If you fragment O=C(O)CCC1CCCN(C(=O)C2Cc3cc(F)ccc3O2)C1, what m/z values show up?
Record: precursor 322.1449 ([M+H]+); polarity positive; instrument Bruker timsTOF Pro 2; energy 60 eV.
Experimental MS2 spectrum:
77.0391, 3 <C6H5+>; 79.0554, 5; 80.0501, 3; 81.0580, 3 <C5H7N+>; 81.0707, 4 <C6H9+>; 83.0301, 10 <C5H4F+>; 93.0710, 2; 95.0860, 6 <C7H11+>; 96.0817, 70 <C6H10N+>; 101.0396, 4; 109.0455, 100 <C7H6F+>; 137.0402, 6 <C8H6FO+>; 140.1079, 7 <C8H14NO+>
CCS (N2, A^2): 172.2
